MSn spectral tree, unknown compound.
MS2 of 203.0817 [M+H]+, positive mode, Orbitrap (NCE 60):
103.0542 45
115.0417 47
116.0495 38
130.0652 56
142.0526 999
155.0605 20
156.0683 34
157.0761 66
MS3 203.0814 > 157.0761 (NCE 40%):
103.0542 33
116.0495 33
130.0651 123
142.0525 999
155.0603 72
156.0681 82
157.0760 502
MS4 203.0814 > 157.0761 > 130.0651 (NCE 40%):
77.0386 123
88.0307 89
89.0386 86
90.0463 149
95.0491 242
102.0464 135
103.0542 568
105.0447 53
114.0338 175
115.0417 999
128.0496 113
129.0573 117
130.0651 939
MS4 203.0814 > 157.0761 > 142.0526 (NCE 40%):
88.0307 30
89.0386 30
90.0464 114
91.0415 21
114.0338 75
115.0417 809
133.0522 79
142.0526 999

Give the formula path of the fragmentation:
C11H11N2O2+ -(CH2O2)-> C10H9N2+ -(CHN)-> C9H8N+
C11H11N2O2+ -(CH2O2)-> C10H9N2+ -(CH3)-> C9H6N2+
formula: C11H10N2O2
smiles: O=C(O)c1nc(-c2ccccc2)cn1C
name: 1-methyl-4-phenyl-1H-Imidazole-2-carboxylic acid
